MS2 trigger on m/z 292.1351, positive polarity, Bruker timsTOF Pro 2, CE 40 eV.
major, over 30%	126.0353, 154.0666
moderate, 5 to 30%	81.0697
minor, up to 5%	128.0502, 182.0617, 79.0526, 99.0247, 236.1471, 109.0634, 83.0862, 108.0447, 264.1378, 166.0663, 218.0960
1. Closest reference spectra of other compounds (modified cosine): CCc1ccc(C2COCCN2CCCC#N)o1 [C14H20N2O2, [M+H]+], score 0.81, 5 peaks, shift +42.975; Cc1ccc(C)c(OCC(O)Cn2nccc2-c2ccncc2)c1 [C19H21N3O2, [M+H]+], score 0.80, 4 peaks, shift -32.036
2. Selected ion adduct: [M+H-H2O]+
3. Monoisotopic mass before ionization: 309.1376
4. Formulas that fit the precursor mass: C16H20FNO4 (+2.4 ppm), C11H21ClFN5O2 (+5.2 ppm), C17H21F2NS (+6.8 ppm), C13H20N5O2P (+9.5 ppm); 29 CHNOPSFCl formulas within 10 ppm
5. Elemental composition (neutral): C16H20FNO4
6. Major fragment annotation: 154.0666 C8H9FNO+, 126.0353 C6H5FNO+, 81.0697 C6H9+
7. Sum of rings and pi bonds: 7
8. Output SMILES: CCOc1ccc(NC(=O)C2CCCC(C(=O)O)C2)c(F)c1
